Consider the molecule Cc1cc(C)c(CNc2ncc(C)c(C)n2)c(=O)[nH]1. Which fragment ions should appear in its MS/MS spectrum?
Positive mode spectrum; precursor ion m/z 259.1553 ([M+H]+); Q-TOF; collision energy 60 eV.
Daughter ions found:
-----
93.0580: I = 100 "C6H7N+"
108.0814: I = 61 "C7H10N+"
136.0763: I = 30 "C8H10NO+"
107.0716: I = 29
92.0502: I = 18 "C6H6N+"
80.0505: I = 14 "C5H6N+"
91.0549: I = 10
106.0658: I = 10 "C7H8N+"
-----
